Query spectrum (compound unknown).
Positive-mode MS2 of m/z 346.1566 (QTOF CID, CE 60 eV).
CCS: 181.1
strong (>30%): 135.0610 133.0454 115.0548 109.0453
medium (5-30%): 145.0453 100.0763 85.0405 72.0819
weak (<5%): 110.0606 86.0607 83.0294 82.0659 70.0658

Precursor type [M+H]+; M(neutral) = 346.1566 - 1.0073 = 345.1493 Da.
formula_candidates=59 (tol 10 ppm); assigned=C18H20FN3O3; error=+1.3 ppm; rdbe=10
Peak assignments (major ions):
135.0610 C9H8F+, loss of C9H13N3O3
133.0454 C9H6F+, loss of C9H15N3O3
115.0548 C9H7+, loss of C9H14FN3O3
109.0453 C7H6F+, loss of C11H15N3O3; fluorobenzyl
100.0763 C5H10NO+, loss of C13H11FN2O2; methylene-morpholinium
85.0405 C3H5N2O+, loss of C15H16FNO2
72.0819 C4H10N+, loss of C14H11FN2O3
Identified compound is 4-(4-fluorophenyl)-1-[(2R,6R)-2-methyl-6-(5-methyl-1,3,4-oxadiazol-2-yl)morpholin-4-yl]but-3-en-1-one; C18H20FN3O3; Cc1nnc(C2CN(C(=O)CC=Cc3ccc(F)cc3)CC(C)O2)o1
